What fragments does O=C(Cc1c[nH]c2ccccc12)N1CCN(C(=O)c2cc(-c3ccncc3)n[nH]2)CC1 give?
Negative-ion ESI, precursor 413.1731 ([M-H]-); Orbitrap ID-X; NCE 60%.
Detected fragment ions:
41.9980:38[CNO-] 66.0343:81[C4H4N-] 130.0654:3[C9H8N-] 144.0559:100[C8H6N3-] 170.0714:10 199.0866:15[C12H11N2O-] 213.0772:11[C11H9N4O-] 242.1288:4[C14H16N3O-] 256.1192:66[C13H14N5O-]
